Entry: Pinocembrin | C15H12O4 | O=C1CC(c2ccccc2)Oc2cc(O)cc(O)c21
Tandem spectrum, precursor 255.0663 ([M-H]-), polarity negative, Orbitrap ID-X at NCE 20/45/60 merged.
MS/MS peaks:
41.0029 (4, C2HO-), 63.0235 (11, C5H3-), 65.0028 (13), 83.0134 (7), 107.0135 (10, C6H3O2-), 108.0212 (3, C6H4O2-), 145.0657 (8), 151.0035 (9, C7H3O4-), 171.0450 (8), 185.0606 (3, C12H9O2-), 213.0558 (7, C13H9O3-), 255.0653 (100, C15H11O4-)
